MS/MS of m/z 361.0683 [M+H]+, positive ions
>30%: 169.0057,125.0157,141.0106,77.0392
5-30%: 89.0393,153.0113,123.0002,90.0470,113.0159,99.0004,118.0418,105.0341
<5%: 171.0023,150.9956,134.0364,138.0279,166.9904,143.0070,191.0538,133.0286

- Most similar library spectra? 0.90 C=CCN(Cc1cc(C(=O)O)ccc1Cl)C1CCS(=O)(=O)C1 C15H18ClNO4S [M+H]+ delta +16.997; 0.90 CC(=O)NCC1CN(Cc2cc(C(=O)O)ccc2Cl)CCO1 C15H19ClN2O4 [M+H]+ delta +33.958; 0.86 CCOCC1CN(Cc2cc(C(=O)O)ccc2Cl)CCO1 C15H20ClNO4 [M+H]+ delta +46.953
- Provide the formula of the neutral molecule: C14H12ClF3N4O2
- Exercise: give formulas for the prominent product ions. 169.0057 C8H6ClO2+; 141.0106 C7H6ClO+
- Tentative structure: O=C(O)c1ccc(Cl)c(CN2CCn3c(nnc3C(F)(F)F)C2)c1
- Instrument: Bruker timsTOF Pro 2
- Energy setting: 60 eV
- CCS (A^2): 168.5
